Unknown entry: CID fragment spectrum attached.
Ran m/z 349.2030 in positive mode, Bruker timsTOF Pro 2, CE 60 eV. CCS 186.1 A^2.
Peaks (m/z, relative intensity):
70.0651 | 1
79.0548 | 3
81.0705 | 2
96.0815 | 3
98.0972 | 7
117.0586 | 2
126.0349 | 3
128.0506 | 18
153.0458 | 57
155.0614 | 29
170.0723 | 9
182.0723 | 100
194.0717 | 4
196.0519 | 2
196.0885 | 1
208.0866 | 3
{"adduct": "[M+H]+", "formula": "C21H24N4O", "smiles": "N#Cc1cc2ccccc2nc1NCC1CCCN(C(=O)CC2CC2)C1"}
